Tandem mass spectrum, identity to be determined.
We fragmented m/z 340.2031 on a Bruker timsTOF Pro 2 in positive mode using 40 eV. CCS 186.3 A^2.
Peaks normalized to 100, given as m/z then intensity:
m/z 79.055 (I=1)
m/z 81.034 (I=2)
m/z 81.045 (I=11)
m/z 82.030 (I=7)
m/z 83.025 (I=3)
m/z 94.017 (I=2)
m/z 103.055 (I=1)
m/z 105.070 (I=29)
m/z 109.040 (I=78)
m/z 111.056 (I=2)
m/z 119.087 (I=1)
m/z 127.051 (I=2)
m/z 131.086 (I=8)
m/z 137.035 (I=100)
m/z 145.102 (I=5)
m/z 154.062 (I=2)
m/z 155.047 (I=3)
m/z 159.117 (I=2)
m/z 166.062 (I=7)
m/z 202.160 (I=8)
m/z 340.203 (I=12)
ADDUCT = [M+H]+
NEUTRAL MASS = 339.1947
FRAGMENTS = 202.160 C14H20N+; 166.062 C7H8N3O2+; 137.035 C6H5N2O2+; 131.086 C10H11+; 109.040 C5H5N2O+; 105.070 C8H9+; 82.030 C4H4NO+; 81.045 C4H5N2+
FORMULA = C20H25N3O2
RDBE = 10
SMILES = COc1ccc(C(=O)N2CCC(CCc3ccc(C)cc3)CC2)nn1
